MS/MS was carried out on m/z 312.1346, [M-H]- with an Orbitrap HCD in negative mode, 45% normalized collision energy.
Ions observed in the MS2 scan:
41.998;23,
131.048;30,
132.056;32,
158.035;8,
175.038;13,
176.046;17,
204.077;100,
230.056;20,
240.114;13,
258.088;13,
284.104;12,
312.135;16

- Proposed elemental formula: C17H19N3O3
- Please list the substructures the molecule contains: ester; amide; pyridine; pyrazole
- What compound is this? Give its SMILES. C1C=CCC(C(=O)Nc2ccn3ncc(C(=O)OCC)c3c2)C1
